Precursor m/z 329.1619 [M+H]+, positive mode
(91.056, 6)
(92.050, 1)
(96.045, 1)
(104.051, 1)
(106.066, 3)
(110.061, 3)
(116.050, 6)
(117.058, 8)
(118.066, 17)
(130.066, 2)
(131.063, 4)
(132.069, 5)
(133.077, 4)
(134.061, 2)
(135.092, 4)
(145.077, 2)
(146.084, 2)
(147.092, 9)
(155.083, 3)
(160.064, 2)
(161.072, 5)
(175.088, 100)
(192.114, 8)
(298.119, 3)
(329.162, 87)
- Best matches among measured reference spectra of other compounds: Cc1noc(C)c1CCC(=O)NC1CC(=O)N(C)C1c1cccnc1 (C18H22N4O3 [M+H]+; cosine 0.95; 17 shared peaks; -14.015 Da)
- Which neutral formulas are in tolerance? C11H26Cl2N6O (+0.3 ppm), C17H20N4O3 (+3.3 ppm), C15H17FN8 (-4.3 ppm), C17H28O2S2 (+4.7 ppm), C12H29ClN4S2 (+7.3 ppm); 43 CHNOPSFCl formulas within 10 ppm
- Formula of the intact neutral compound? C17H20N4O3
- Determine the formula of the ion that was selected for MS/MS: C17H21N4O3+
- Deduced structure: Cc1noc(C)c1CC(=O)NC1CC(=O)N(C)C1c1cccnc1
- Which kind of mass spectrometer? Bruker timsTOF Pro 2
- Collision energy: stepped 20/40/60 eV
- Collision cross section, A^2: 173.6
